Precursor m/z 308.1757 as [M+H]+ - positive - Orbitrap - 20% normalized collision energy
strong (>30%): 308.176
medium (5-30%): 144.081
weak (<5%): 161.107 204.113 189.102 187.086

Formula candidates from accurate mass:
C19H21N3O (-0.1 ppm), C11H22F5N3O (+0.4 ppm), C11H25N5O3S (+2.0 ppm), C14H21F4N3 (+4.1 ppm); 8 CHNOPSFCl formulas within 5 ppm
Q: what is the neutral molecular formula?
C19H21N3O
Which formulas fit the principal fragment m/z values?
161.107 C10H13N2+, 144.081 C10H10N+
SMILES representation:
CC(NC(=O)N1CCC2Cc3ncccc3C21)c1ccccc1
